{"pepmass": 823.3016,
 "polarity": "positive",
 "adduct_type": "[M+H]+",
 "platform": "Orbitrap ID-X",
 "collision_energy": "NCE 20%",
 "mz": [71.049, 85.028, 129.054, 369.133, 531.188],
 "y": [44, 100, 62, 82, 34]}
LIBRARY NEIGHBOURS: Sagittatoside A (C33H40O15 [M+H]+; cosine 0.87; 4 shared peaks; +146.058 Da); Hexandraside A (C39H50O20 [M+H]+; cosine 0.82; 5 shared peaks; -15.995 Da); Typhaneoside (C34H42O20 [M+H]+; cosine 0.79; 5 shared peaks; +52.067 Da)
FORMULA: C39H50O19
CLASS: Phenylpropanoids and polyketides > Flavonoids > Flavonoid glycosides
GROUPS: phenol; alcohol; methoxy; glycoside; benzene ring; prenyl
SMILES: COc1ccc(-c2oc3c(CC=C(C)C)c(OC4OC(CO)C(O)C(O)C4O)cc(O)c3c(=O)c2OC2OC(C)C(O)C(O)C2OC2OC(C)C(O)C(O)C2O)cc1
NAME: Epimedin C
